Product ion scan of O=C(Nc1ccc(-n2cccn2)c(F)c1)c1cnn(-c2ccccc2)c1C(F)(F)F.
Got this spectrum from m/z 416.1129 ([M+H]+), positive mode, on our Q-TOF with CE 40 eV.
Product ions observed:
239.043 100 C11H6F3N2O+
416.113 22 C20H14F4N5O+
376.101 21 C20H12F2N5O+
356.094 18 C20H11FN5O+
219.037 7 C11H5F2N2O+
396.106 7 C20H13F3N5O+
161.051 6 C9H6FN2+
200.039 5
179.063 5
329.084 5 C19H10FN4O+
328.095 4
178.079 4
Ion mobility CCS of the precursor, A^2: 199.9
